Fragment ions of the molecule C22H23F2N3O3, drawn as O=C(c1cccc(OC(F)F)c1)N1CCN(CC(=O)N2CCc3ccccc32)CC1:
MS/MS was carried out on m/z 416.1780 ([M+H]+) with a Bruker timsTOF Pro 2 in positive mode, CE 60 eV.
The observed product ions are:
mz:171.0258 ab:999 [C8H5F2O2+]
mz:143.0307 ab:202 [C7H5F2O+]
mz:95.0293 ab:97 [C6H4F+]
mz:214.0682 ab:48 [C10H10F2NO2+]
mz:240.0841 ab:42 [C12H12F2NO2+]
mz:115.0357 ab:22 [C6H5F2+]
